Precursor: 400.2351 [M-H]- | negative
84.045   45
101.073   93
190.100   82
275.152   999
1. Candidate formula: C21H31N5O3
2. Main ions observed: 275.152 C14H19N4O2-; 190.100 C10H12N3O-; 101.073 C4H9N2O-; 84.045 C4H6NO-
3. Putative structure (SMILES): O=C(CCCNC(=O)NC1CCCCC1)NC1CCN(C(=O)c2ccccn2)C1
4. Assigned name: 4-[(cyclohexylcarbamoyl)amino]-N-[1-(pyridine-2-carbonyl)pyrrolidin-3-yl]butanamide
5. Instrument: Bruker timsTOF Pro 2
6. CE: 40 eV
7. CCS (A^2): 201.6
